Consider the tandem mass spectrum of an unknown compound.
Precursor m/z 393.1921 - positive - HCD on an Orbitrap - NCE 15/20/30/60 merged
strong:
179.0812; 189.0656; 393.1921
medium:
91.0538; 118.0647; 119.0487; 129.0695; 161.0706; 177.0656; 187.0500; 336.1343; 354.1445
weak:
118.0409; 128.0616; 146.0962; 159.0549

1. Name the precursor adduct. [M+H]+
2. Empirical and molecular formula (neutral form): C22H24N4O3
3. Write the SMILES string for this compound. CN(Cc1ccc(C(=O)NC2CC2)cc1)C(=O)c1cccc(N2CCNC2=O)c1
